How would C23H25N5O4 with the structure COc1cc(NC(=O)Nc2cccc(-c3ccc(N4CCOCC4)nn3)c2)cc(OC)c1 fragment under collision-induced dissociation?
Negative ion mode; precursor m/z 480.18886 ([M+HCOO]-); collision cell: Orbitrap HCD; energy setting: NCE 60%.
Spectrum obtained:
44.99766 2
137.04741 65
152.07088 100
255.12421 85
